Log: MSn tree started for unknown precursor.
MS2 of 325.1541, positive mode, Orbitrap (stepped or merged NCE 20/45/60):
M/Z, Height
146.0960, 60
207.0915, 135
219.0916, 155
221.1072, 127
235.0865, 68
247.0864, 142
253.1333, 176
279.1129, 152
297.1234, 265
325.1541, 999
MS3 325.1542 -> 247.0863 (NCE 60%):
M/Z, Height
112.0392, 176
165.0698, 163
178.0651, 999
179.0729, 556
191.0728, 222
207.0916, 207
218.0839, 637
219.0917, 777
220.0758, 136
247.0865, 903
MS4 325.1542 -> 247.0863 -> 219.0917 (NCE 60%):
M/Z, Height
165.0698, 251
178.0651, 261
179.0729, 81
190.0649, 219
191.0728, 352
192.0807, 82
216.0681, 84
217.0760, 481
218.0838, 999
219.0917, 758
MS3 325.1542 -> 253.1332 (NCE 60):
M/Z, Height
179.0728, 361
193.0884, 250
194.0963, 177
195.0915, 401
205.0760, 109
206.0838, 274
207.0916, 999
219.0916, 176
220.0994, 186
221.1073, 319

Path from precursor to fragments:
C19H21N2O3+ -(C3H10O2)-> C16H11N2O+ -(CO)-> C15H11N2+
C19H21N2O3+ -(C3H4O2)-> C16H17N2O+
Adduct	[M+H]+
Formula	C19H20N2O3
Smiles	CCOC(=O)c1cnc2c(ccc3ccccc32)c1NCCOC
